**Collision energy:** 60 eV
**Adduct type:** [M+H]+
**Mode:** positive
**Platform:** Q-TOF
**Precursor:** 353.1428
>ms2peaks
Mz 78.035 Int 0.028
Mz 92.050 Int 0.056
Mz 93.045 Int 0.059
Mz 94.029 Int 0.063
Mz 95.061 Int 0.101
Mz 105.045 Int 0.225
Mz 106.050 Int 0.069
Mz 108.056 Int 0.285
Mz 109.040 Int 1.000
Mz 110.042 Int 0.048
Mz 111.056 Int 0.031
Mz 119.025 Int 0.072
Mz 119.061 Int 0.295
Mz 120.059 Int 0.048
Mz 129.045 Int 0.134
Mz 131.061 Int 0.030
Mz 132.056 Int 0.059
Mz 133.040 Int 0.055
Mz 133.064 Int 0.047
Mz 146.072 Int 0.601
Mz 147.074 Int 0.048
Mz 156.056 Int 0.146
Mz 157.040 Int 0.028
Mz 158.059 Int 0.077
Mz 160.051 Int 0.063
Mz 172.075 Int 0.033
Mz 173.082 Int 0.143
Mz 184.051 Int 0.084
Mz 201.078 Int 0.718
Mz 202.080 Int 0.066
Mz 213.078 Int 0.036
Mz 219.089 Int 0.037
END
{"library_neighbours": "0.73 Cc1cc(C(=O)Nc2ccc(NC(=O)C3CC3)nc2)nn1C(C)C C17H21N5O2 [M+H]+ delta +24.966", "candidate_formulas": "C18H22ClFN2O2 (+0.4 ppm), C19H26ClO2P (-1.1 ppm), C16H18F2N4O3 (+2.3 ppm), C10H20N6O8 (+3.6 ppm); 76 CHNOPSFCl formulas within 10 ppm", "formula": "C16H18F2N4O3", "fragments": "184.051 C10H6N3O+, 173.082 C9H9N4+, 158.059 C10H8NO+, 119.061 C7H7N2+, 109.040 C5H5N2O+, 108.056 C5H6N3+, 105.045 C6H5N2+, 95.061 C5H7N2+", "name": "N-[6-(difluoromethoxy)pyridin-3-yl]-5-methyl-1-(oxan-4-yl)-1H-pyrazole-4-carboxamide", "smiles": "Cc1c(C(=O)Nc2ccc(OC(F)F)nc2)cnn1C1CCOCC1"}
